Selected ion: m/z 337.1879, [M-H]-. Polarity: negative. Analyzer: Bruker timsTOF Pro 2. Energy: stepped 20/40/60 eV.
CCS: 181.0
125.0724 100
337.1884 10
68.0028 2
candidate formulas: C14H28F2N4OS (0.0 ppm), C16H26N4O4 (-0.7 ppm), C19H28ClFN2 (+7.9 ppm), C14H23FN8O (-8.0 ppm); 26 CHNOPSFCl formulas within 10 ppm
formula: C16H26N4O4
fragments: 125.0724 C6H9N2O-
smiles: CC(C)(C)c1nc(CN2CCN(C3(C(=O)O)CCOC3)CC2)no1
name: 3-{4-[(5-tert-butyl-1,2,4-oxadiazol-3-yl)methyl]piperazin-1-yl}oxolane-3-carboxylic acid
